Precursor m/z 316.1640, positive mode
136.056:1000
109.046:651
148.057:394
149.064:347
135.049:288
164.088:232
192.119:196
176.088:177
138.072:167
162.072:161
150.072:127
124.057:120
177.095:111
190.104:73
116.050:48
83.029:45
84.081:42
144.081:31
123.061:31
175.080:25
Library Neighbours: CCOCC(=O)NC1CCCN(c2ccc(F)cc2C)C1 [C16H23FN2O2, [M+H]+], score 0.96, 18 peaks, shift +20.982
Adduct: [M+H]+
Formula: C15H20F3N3O
Fragments: 164.088 C7H12F2NO+; 149.064 C9H8FN+; 148.057 C6H8F2NO+; 136.056 C5H8F2NO+; 135.049 C5H7F2NO+
Smiles: Cc1cc(F)ccc1N1CCCC(NC(=O)NCC(F)F)C1
Instrument: Bruker timsTOF Pro 2
Collision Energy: 60 eV
Ccs: 168.9
